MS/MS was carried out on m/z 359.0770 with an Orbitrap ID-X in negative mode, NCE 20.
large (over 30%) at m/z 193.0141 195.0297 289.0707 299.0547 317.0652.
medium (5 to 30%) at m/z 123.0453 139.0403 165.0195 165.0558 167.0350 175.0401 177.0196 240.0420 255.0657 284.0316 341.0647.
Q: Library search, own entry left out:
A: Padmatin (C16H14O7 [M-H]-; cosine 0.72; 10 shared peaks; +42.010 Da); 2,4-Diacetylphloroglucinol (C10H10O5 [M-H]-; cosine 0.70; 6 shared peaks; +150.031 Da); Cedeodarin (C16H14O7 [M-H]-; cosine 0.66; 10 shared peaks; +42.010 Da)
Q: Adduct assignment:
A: [M-H]-
Q: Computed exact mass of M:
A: 360.0845
Q: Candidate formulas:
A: C13H21N4O2PS2 (-0.2 ppm), C18H16O8 (-0.7 ppm), C14H12F4N4O3 (-0.8 ppm), C10H14FN8O4P (-4.7 ppm); 67 CHNOPSFCl formulas within 5 ppm
Q: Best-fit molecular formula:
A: C18H16O8
Q: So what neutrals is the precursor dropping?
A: C2H2O (ketene) to 317.0652; C2H4O2 (acetic acid) to 299.0547
Q: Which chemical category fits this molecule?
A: Flavonoids / O-methylated flavonoids
Q: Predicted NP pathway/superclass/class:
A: Shikimates and Phenylpropanoids > Flavonoids
Q: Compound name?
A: 3-O-acetylpadmatin
Q: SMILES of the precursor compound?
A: COc1cc(O)c2c(c1)OC(c1ccc(O)c(O)c1)C(OC(C)=O)C2=O
